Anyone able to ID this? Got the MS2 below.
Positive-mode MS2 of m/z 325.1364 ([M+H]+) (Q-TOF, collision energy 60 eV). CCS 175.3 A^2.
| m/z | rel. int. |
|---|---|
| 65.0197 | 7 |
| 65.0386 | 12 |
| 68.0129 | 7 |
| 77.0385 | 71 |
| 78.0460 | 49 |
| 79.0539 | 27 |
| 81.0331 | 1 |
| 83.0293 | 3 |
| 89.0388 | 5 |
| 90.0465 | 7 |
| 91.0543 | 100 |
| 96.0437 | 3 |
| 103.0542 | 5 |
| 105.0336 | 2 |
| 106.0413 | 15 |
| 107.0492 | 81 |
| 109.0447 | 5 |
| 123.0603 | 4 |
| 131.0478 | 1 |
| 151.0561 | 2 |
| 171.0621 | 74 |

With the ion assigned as [M+H]+, the free molecule has mass 325.1364 - 1.0073 = 324.1291.
formula_candidates=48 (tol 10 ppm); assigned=C16H18F2N2O3; error=+1.8 ppm; rdbe=8
Product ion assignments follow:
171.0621 C9H9F2O+, loss of C7H10N2O2
107.0492 C7H7O+, loss of C9H12F2N2O2
91.0543 C7H7+, loss of C9H12F2N2O3; benzyl/tropylium
78.0460 C6H6+, loss of C10H13F2N2O3
77.0385 C6H5+, loss of C10H14F2N2O3; phenyl
Likely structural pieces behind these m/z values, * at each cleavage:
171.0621 *Cc1cccc(OCC(F)F)c1
91.0543 *Cc1cccc(*)c1
78.0460 *c1cccc(*)c1
77.0385 *c1cccc(*)c1
The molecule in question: N-{[3-(2,2-difluoroethoxy)phenyl]methyl}-3-ethyl-5-methyl-1,2-oxazole-4-carboxamide (C16H18F2N2O3), SMILES CCc1noc(C)c1C(=O)NCc1cccc(OCC(F)F)c1.
